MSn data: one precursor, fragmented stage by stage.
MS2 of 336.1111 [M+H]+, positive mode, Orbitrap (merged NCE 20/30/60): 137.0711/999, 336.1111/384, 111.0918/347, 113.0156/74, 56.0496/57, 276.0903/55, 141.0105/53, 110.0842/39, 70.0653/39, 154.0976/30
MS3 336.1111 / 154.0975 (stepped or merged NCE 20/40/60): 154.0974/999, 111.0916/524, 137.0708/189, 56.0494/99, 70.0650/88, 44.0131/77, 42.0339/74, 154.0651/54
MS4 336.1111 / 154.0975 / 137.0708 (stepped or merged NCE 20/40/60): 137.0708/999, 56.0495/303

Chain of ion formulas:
C16H19ClN3O3+, minus C9H7ClO2 gives C7H12N3O+, minus H3N gives C7H9N2O+
Molecular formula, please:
C16H18ClN3O3
What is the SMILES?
c1cc(Cl)cc(C(CC(=O)O)NC(=O)c2c(C)nn(C)c2C)c1
Give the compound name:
3-(3-chlorophenyl)-3-[(1,3,5-trimethyl-1H-pyrazol-4-yl)formamido]propanoic acid
